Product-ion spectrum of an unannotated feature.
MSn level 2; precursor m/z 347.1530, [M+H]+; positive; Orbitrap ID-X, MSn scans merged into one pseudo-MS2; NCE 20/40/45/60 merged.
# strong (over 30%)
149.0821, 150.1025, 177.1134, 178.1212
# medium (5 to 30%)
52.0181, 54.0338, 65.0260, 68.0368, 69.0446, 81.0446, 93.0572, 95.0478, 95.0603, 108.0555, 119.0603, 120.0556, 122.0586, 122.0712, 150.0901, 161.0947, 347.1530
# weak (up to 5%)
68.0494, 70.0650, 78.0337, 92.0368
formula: C17H22N4O2S
smiles: CCc1ccc(S(=O)(=O)NCc2nccc(N3CCCC3)n2)cc1
